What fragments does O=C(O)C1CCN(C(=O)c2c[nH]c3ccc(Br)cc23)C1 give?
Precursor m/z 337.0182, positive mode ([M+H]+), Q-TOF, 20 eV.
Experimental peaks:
221.955 (Intensität 100)  337.019 (Intensität 64)  116.071 (Intensität 55)  98.060 (Intensität 7)  142.050 (Intensität 6)  319.008 (Intensität 3)
